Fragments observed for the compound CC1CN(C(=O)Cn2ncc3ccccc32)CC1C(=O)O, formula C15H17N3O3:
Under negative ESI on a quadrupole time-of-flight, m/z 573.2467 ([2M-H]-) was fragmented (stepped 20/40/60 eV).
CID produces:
S (30-100%): [286.1196 [C15H16N3O3-]]
M (5-30%): [128.0715 [C6H10NO2-],131.0611 [C8H7N2-],242.1299 [C14H16N3O-]]
Collision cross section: 231.9
